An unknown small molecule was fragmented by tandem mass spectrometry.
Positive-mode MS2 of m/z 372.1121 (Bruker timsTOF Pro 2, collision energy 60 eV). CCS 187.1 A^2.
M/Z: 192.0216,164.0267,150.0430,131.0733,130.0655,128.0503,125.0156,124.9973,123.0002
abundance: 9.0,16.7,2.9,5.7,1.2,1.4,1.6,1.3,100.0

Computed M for [M+H]+: 372.1121 - 1.0073 = 371.1048
Taking C19H18ClN3O3 from the 113 candidates at 10 ppm (+3.1 ppm error, RDBE 12).
Diagnostic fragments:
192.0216 C10H7ClNO+, loss of C9H12N2O2
164.0267 C9H7ClN+, loss of C10H12N2O3
131.0733 C9H9N+, loss of C10H10ClN2O3
Annotated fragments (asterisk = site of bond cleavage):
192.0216 *C(=O)c1c(Cl)c2ccccc2n1C
164.0267 *c1c(Cl)c2ccccc2n1C
131.0733 *c1c(*)n(C)c2ccccc12
Answer: C19H18ClN3O3, c1(Cl)c(C(=O)Nc2cc(NC(C)=O)ccc2OC)n(C)c2ccccc12
